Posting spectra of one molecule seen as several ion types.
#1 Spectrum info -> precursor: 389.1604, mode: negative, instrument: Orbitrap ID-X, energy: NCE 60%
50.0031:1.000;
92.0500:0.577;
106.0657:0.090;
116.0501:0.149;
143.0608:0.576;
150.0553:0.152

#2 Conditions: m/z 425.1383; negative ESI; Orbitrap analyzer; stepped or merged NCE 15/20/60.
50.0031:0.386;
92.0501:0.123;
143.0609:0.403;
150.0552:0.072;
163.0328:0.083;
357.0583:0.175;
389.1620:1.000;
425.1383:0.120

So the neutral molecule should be 390.1677 from 389.1604 as [M-H]-, 390.1689 from 425.1383 as [M+Cl]-.
formula	C22H22N4O3
fragments	from the [M-H]- precursor, 143.0608 C9H7N2-; 116.0501 C8H6N-; 106.0657 C7H8N-; 50.0031 C3N-
smiles	Cc1c(NC(=O)c2cnn(-c3ccccc3)c2)cccc1C(=O)N1CCOCC1
